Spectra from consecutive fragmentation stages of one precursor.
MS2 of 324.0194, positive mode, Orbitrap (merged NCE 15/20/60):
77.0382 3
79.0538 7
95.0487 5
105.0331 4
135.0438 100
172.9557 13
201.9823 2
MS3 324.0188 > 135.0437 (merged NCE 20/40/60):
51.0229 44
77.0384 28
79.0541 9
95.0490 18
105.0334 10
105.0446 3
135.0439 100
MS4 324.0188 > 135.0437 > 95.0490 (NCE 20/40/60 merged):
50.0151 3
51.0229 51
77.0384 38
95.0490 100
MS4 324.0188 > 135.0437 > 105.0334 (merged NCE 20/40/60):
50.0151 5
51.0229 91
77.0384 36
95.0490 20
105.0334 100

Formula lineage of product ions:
C15H12Cl2NO3+ -(C7H5Cl2NO)-> C8H7O2+ -(C2O)-> C6H7O+
C15H12Cl2NO3+ -(C7H5Cl2NO)-> C8H7O2+ -(CH2O)-> C7H5O+
{"adduct": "[M+H]+", "formula": "C15H11Cl2NO3", "class": "Benzene and substituted derivatives / Benzoic acids and derivatives", "smiles": "c1ccc(Cl)c(C(=O)NCc2ccc3c(c2)OCO3)c1Cl", "name": "Alda-1"}
